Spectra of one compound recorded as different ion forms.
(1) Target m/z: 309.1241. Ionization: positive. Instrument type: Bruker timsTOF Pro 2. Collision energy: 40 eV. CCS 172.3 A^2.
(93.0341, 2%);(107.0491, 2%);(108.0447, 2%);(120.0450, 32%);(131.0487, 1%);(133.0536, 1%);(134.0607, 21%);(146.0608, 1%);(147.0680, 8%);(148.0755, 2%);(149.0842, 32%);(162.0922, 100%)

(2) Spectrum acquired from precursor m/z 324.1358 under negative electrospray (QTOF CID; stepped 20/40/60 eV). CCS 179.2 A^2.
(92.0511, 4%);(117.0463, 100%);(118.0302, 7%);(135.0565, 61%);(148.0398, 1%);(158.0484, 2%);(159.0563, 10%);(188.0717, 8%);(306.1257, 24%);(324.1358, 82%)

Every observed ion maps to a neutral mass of 325.1434 from 309.1241 as [M+H-NH3]+; 325.1431 from 324.1358 as [M-H]-.
formula: C18H19N3O3
fragments: from the [M-H]- precursor, 306.1257 C18H16N3O2-; 188.0717 C11H10NO2-; 159.0563 C9H7N2O-; 135.0565 C7H7N2O-; 117.0463 C7H5N2-
smiles: CC1CN(CC(=O)Nc2ccccc2C(N)=O)c2ccccc2O1
